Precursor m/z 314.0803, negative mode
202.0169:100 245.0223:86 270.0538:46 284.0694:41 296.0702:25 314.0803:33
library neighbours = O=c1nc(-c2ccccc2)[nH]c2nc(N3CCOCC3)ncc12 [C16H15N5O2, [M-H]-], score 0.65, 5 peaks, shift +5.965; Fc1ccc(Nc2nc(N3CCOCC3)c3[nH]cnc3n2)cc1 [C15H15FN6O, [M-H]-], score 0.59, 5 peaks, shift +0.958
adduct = [M-H]-
neutral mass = 315.0887
formula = C15H14ClN5O
fragments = 296.0702 C15H11ClN5-; 284.0694 C14H11ClN5-; 270.0538 C13H9ClN5-; 202.0169 C10H5ClN3-
neutral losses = H2O (water) to 296.0702; CH2O (formaldehyde) to 284.0694
smiles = N#Cc1c(N)nc(N2CCOCC2)nc1-c1ccc(Cl)cc1
instrument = Orbitrap ID-X
collision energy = NCE 45
